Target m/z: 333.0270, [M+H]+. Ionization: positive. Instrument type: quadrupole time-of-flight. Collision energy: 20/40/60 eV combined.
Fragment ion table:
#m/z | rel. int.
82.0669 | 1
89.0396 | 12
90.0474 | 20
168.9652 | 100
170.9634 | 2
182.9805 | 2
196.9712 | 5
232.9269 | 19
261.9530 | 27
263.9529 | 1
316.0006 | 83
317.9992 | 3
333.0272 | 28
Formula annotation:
C12H17BrN2O2S
Please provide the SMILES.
Cc1ccc(Br)cc1S(=O)(=O)N1CCCC(N)C1
What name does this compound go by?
1-(5-bromo-2-methylbenzenesulfonyl)piperidin-3-amine
